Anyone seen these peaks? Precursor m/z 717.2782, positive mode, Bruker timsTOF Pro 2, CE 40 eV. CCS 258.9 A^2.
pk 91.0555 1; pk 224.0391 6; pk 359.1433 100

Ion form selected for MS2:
[2M+H]+
Neutral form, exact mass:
358.1351
Molecular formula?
C19H22N2O3S
Give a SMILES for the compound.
CCN(Cc1ccccc1)C(=O)c1ccc(N2CCCS2(=O)=O)cc1
